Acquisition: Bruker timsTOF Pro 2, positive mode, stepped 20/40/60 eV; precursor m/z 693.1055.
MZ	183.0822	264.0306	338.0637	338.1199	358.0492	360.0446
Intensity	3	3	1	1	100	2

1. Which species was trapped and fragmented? [2M+Na]+
2. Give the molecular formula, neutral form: C13H18ClNO5S
3. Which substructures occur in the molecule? carboxylic acid, methoxy, sulfonamide, benzene ring, aryl chloride
4. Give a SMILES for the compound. CCN(CC(C)C(=O)O)S(=O)(=O)c1ccc(Cl)cc1OC
